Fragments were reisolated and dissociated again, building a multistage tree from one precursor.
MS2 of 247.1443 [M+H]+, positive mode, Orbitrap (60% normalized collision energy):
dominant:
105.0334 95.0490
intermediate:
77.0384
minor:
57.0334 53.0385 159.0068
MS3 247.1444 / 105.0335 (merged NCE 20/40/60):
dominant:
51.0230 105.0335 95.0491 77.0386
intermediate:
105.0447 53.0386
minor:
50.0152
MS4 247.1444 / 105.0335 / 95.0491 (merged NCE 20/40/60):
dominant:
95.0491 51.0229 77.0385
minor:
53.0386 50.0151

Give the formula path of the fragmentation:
C14H19N2O2+, minus C7H14N2O gives C7H5O+
FORMULA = C14H18N2O2
CLASS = Benzenoids > Benzene and substituted derivatives > Benzoic acids and derivatives
SMILES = CCC(=O)N1CCN(C(=O)c2ccccc2)CC1
NAME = Sunifiram
